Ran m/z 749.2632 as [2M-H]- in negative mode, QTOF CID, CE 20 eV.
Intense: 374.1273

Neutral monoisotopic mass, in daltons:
375.1350
What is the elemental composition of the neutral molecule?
C19H22ClN3O3
Give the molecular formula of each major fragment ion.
374.1273 C19H21ClN3O3-
